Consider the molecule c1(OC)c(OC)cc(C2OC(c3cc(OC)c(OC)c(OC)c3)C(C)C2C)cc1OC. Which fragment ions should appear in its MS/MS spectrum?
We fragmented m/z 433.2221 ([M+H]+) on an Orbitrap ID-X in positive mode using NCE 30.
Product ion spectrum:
above 30% of base peak: m/z 247.133, 216.115, 209.118, 181.086
5-30%: m/z 265.144, 232.110, 217.123, 197.081, 195.102, 195.065, 173.096, 169.086, 166.063, 154.062
below 5%: m/z 225.113, 194.094
